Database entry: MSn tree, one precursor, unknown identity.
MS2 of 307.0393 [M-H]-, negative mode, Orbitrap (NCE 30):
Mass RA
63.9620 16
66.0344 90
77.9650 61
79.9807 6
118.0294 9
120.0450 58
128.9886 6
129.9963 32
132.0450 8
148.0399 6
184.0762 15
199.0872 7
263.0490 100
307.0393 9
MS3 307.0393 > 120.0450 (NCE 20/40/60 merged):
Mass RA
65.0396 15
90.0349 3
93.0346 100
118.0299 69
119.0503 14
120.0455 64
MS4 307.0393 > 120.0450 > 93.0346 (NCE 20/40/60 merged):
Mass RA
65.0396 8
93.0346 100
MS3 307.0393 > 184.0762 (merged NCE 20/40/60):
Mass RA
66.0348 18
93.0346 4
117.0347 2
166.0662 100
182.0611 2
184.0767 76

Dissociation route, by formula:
C13H11N2O5S- -(C6H5NO4S)-> C7H6NO- -(CHN)-> C6H5O-
Question: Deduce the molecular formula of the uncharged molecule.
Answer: C13H12N2O5S
Question: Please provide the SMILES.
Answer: O=C(O)c1cc(S(=O)(=O)NC2COc3ccccc32)c[nH]1
